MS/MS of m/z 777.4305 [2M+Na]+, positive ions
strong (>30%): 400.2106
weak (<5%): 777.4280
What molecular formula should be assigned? C21H31NO5. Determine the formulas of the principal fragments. 400.2106 C21H31NNaO5+. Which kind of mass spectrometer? Bruker timsTOF Pro 2. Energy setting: 20 eV. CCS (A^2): 272.9.
